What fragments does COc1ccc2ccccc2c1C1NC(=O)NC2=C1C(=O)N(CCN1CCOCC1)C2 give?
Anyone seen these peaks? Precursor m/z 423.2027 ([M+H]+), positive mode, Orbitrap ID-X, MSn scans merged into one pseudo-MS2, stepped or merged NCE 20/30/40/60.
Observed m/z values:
114.0913  5
123.0552  7
137.0345  14
150.0297  6
150.0661  5
178.0611  100
265.1296  65
423.2026  25
